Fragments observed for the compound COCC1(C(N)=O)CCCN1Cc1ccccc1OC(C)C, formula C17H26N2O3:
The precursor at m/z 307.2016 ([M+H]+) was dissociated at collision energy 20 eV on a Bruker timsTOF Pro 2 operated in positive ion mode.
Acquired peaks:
x <- c(107.0495, 149.0968, 262.1810, 307.2023)
h <- c(485, 1000, 52, 269)
annotation <- c("C7H7O+", "C10H13O+", "C16H24NO2+", "C17H27N2O3+")
Collision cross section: 168.8
